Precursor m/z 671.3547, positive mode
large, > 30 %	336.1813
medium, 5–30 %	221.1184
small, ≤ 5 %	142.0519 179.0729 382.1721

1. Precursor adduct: [2M+H]+
2. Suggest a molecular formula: C18H25NO5
3. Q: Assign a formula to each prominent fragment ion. 336.1813 C18H26NO5+, 221.1184 C13H17O3+
4. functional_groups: carboxylic acid; amide; benzene ring; pyrrolidine
5. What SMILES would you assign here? CCCOc1ccc(C(=O)N2CCC(C(=O)O)C2)cc1OCCC
6. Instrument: Bruker timsTOF Pro 2
7. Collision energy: 40 eV
8. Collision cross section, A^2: 260.5
